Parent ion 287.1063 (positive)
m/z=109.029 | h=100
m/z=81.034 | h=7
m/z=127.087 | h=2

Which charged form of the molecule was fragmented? [M+H]+
Formula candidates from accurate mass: C12H18N2O4S (+1.0 ppm), C13H14N6S (-3.6 ppm), C14H16F2O4 (-9.2 ppm); 42 CHNOPSFCl formulas within 10 ppm
Which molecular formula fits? C12H18N2O4S
Which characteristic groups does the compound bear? amide; sulfonamide; piperidine; furan
SMILES: Cc1ccoc1C(=O)N1CCCC(NS(C)(=O)=O)C1
Which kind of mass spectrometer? Bruker timsTOF Pro 2
Collision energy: 60 eV
CCS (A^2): 158.7
